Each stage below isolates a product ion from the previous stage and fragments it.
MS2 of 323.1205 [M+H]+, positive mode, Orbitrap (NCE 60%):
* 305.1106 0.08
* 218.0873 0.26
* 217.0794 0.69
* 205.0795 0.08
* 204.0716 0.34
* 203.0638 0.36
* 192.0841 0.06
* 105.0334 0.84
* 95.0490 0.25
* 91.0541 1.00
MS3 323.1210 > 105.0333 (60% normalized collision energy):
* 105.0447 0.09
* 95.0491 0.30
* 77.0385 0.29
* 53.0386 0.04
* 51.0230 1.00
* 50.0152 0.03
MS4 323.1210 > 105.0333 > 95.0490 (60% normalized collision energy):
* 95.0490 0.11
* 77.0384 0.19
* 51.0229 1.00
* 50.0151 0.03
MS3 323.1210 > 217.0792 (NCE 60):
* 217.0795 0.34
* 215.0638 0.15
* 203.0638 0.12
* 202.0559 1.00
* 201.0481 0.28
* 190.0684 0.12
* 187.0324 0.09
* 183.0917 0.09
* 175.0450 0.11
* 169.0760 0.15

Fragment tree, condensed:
C19H19N2OS+ -(C12H14N2S)-> C7H5O+
C19H19N2OS+ -(C7H6O)-> C12H13N2S+
Q: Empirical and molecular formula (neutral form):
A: C19H18N2OS
Q: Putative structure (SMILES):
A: Cc1nc(SCC(=O)c2ccccc2)c(C#N)c2c1CCCC2
